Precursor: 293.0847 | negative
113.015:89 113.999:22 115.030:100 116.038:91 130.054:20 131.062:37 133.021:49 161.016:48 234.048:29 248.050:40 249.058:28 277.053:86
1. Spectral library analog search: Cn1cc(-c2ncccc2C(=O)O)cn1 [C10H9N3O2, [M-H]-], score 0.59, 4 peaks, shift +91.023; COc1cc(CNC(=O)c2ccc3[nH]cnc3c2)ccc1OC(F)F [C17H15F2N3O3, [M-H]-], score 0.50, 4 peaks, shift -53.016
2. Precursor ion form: [M-H]-
3. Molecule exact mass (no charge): 294.0917
4. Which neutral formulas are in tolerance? C10H16ClF5N2 (-0.8 ppm), C16H11FN4O (+1.0 ppm), C19H10N4 (+4.9 ppm), C11H11F5N4 (+5.4 ppm), C11H14N6O2S (+7.1 ppm); 40 CHNOPSFCl formulas within 10 ppm
5. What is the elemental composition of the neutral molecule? C16H11FN4O
6. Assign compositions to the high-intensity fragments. 277.053 C15H6FN4O-; 133.021 C7H2FN2-; 116.038 C7H4N2-; 115.030 C7H3N2-; 113.015 C7HN2-
7. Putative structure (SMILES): Cn1cnc2cc(C(=O)Nc3ccc(F)c(C#N)c3)ccc21
8. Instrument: Bruker timsTOF Pro 2
9. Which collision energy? 60 eV
10. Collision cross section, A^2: 170.3
